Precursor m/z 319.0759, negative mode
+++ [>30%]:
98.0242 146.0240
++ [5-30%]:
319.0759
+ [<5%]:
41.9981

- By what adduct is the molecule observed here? [M-H]-
- Possible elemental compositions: C15H16N2O4S (+0.3 ppm), C13H18F2N2OS2 (+1.0 ppm), C11H19ClF2O6 (-2.0 ppm), C18H12F4O (+2.3 ppm); 43 CHNOPSFCl formulas within 5 ppm
- What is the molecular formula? C15H16N2O4S
- Precursor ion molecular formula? C15H15N2O4S-
- Give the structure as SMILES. CC1(C)SC(CN2C(=O)c3ccccc3C2=O)NC1C(=O)O
- Chemical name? 2-[(1,3-dioxo-1,3-dihydro-2H-isoindol-2-yl)methyl]-5,5-dimethyl-1,3-thiazolidine-4-carboxylic acid
- Instrument: Orbitrap ID-X
- Collision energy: NCE 15/20/30/60 merged
